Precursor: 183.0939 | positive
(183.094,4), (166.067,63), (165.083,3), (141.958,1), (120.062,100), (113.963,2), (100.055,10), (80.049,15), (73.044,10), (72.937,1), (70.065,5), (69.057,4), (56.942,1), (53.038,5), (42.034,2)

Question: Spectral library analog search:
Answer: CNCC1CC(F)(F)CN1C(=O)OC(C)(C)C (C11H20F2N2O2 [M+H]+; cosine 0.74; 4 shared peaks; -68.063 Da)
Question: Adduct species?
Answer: [M+H]+
Question: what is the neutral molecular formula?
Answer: C6H12F2N2O2
Question: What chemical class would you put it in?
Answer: Organic acids and derivatives > Carboxylic acids and derivatives > Amino acids, peptides, and analogues
Question: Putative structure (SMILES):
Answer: O=C(O)C(N)(CCCN)C(F)F
Question: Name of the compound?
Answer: Eflornithine
Question: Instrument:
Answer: Orbitrap ID-X
Question: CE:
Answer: merged NCE 15/20/30/60
